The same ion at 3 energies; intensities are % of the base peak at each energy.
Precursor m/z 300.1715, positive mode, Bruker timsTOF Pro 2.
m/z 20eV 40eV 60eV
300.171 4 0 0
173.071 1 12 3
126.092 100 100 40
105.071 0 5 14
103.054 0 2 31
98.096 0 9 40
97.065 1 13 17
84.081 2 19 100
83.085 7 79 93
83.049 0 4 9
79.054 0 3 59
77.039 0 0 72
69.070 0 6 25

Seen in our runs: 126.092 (C7H12NO+) tops the low-energy scan, 84.081 (C5H10N+) tops the high-energy scan.
Identify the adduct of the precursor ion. [M+H]+. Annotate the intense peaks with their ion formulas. 173.071 C10H9N2O+, 126.092 C7H12NO+, 105.071 C8H9+, 103.054 C8H7+, 98.096 C6H12N+, 97.065 C6H9O+, 84.081 C5H10N+, 83.085 C6H11+. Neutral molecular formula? C17H21N3O2. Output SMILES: CCc1ccc(-c2noc(C(=O)N3CCC(C)CC3)n2)cc1.
